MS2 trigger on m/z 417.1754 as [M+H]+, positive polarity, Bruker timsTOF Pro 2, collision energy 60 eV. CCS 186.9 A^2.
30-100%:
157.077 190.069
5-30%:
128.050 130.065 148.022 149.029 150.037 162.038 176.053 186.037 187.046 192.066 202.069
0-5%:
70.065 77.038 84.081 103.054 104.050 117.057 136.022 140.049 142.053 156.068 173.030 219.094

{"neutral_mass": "416.1671", "candidate_formulas": "C22H31Cl2FO2 (-0.9 ppm), C24H24N4OS (+2.5 ppm), C16H31F2N2O4PS (-7.0 ppm); 150 CHNOPSFCl formulas within 10 ppm", "formula": "C24H24N4OS", "fragments": "202.069 C12H12NS+, 190.069 C11H12NS+, 187.046 C11H9NS+, 176.053 C10H10NS+, 162.038 C9H8NS+, 157.077 C10H9N2+, 149.029 C8H7NS+, 148.022 C8H6NS+", "diagnostic_ions": "84.081 = tetrahydropyridinium (piperidine type)", "rdbe": "15", "smiles": "O=C(CCc1cnn(-c2ccccc2)c1)N1CCCC(c2nc3ccccc3s2)C1"}
